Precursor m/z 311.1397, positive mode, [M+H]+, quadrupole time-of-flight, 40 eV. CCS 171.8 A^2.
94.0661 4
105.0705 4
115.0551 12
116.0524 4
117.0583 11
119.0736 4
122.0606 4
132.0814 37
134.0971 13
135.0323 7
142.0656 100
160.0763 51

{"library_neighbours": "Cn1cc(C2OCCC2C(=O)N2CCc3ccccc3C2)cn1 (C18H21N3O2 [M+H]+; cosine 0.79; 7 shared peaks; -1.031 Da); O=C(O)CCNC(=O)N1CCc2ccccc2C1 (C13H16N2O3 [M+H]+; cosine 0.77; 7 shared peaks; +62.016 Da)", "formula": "C18H18N2O3", "fragments": "160.0763 C10H10NO+, 142.0656 C10H8N+, 135.0323 C7H5NO2+, 134.0971 C9H12N+, 132.0814 C9H10N+, 117.0583 C8H7N+, 115.0551 C9H7+, 105.0705 C8H9+", "groups": "amide, methoxy, benzene ring", "name": "N-(2-methoxyphenyl)-2-(4-methyl-2,3-dihydro-1H-indol-1-yl)-2-oxoacetamide", "smiles": "COc1ccccc1NC(=O)C(=O)N1CCc2c(C)cccc21"}
